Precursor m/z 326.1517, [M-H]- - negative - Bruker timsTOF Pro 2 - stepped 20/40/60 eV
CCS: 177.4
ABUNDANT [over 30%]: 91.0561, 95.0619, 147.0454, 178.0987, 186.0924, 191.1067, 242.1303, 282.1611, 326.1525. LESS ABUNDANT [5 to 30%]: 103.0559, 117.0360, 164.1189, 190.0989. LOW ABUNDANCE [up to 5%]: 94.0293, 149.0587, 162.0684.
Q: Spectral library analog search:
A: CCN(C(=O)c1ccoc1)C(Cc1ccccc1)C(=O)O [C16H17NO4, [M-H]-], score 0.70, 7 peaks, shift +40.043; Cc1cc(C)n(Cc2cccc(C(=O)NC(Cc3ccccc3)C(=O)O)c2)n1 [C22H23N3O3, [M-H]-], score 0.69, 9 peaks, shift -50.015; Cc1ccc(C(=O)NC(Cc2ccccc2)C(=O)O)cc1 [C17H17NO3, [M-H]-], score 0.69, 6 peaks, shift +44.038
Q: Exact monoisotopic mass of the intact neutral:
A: 327.1583
Q: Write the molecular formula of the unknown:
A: C18H21N3O3
Q: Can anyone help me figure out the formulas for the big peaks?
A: 282.1611 C17H20N3O-, 242.1303 C14H16N3O-, 178.0987 C9H12N3O-, 95.0619 C5H7N2-, 91.0561 C7H7-
Q: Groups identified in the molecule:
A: carboxylic acid; amide; benzene ring; pyrazole
Q: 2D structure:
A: Cc1cc(C(=O)N(C2CC2)C(Cc2ccccc2)C(=O)O)n(C)n1
Q: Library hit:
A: 2-[N-cyclopropyl-1-(1,3-dimethyl-1H-pyrazol-5-yl)formamido]-3-phenylpropanoic acid
